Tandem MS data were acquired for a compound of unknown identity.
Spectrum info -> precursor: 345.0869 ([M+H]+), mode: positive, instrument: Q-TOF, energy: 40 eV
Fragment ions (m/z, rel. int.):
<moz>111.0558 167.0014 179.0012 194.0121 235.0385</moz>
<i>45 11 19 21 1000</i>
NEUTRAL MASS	344.0789
FORMULA	C15H13ClN6O2
GROUPS	amide, methoxy, benzene ring, aryl chloride
SMILES	c1(-c2ccc(NC(=O)c3ccc(OC)nn3)cc2Cl)n[nH]c(C)n1
